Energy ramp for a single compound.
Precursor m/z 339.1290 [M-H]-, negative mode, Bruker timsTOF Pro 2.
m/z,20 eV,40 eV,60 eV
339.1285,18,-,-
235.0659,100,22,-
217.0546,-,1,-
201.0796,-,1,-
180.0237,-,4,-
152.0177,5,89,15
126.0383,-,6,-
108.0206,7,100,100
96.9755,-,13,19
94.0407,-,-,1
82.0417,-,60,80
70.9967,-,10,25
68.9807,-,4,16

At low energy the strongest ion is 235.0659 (C10H11N4OS-), but at high energy 108.0206 (C4H2N3O-) outgrows it.
Give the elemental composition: C18H20N4OS
Output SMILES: CCc1nc(CC(=O)Nc2ccnn2CCc2ccccc2)cs1
